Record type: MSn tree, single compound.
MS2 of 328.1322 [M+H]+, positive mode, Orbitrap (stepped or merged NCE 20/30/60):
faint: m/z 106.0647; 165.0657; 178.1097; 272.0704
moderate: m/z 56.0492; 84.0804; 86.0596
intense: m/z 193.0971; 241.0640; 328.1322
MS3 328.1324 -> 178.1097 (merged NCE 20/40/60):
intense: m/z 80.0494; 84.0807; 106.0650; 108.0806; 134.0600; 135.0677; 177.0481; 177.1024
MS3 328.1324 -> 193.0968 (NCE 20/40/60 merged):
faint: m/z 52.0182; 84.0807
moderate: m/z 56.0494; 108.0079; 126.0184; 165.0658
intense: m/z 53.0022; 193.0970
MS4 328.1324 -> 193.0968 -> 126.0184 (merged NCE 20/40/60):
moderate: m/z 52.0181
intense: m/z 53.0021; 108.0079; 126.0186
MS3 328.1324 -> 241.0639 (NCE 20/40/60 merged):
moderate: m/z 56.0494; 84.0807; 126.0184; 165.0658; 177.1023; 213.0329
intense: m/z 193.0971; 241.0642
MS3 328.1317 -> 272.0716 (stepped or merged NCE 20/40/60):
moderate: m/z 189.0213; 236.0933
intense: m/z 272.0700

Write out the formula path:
C14H22N3O4S+ -(C4H8NO3S)-> C10H14N2O+
C14H22N3O4S+ -(C4H9NO)-> C10H13N2O3S+
C14H22N3O4S+ -(C4H8)-> C10H14N3O4S+
What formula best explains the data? C14H21N3O4S. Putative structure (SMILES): N1(CC)CCCn2cc(S(=O)(=O)N3CCOCC3)cc2C1=O. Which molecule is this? 2-ETHYL-8-(MORPHOLINE-4-SULFONYL)-1H,2H,3H,4H,5H-PYRROLO[1,2-A][1,4]DIAZEPIN-1-ONE.
